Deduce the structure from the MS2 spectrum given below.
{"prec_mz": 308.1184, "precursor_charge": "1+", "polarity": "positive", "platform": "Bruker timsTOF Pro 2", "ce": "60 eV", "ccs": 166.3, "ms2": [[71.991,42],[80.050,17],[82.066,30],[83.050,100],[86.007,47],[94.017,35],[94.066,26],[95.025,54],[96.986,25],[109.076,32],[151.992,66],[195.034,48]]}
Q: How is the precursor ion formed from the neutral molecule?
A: [M+H]+
Q: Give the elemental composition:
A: C13H17N5O2S
Q: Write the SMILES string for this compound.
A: CN1CCN(c2nnc(-c3ccon3)s2)CC12CCOC2
